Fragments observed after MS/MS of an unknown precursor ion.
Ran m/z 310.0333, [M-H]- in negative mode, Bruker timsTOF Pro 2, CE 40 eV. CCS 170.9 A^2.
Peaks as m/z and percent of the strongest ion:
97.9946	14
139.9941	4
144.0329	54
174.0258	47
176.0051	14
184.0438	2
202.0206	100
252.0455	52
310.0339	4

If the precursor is [M-H]-, then M = 310.0333 + 1.0073 = 311.0406 Da.
formula_candidates=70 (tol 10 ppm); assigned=C12H13N3O3S2; error=+2.4 ppm; rdbe=8
Major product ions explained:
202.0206 C10H6N2OS-, loss of C2H6NO2S
97.9946 C3H2N2S-, loss of C9H10NO3S
Parts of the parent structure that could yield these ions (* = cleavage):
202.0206 *c1ccc(C(=O)Nc2nccs2)cc1
97.9946 *Nc1nccs1
Confirmed: c1csc(NC(=O)c2ccc(S(=O)(=O)N(C)C)cc2)n1 (C12H13N3O3S2).
